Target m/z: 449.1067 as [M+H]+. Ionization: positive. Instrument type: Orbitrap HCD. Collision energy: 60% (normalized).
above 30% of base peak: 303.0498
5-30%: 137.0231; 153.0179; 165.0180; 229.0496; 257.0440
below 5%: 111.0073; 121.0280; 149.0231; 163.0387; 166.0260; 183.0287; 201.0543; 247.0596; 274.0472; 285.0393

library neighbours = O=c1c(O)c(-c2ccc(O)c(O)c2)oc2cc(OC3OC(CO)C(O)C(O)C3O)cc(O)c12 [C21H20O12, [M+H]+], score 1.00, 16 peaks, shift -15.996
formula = C21H20O11
neutral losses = C6H10O4 (an anhydro-deoxyhexose) to 303.0498
diagnostic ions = 153.0179 = flavonoid A-ring RDA ion (1,3A+)
class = Phenylpropanoids and polyketides / Flavonoids
np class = Shikimates and Phenylpropanoids / Flavonoids
groups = phenol, alcohol, glycoside, benzene ring
smiles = c1c(OC2OC(C)C(O)C(O)C2O)cc2oc(-c3ccc(O)c(O)c3)c(O)c(=O)c2c1O
name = Vincetoxicoside B
reported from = Hypericum japonicum, Arabidopsis thaliana
